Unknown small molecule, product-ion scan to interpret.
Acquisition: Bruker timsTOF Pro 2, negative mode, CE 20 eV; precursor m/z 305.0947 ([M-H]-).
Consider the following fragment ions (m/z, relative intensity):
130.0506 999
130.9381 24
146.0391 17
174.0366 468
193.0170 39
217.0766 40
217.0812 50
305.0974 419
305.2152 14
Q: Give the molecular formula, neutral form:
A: C15H15FN2O4
Q: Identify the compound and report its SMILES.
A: O=C(O)C1CN(C(=O)Cc2c[nH]c3cc(F)ccc23)CCO1
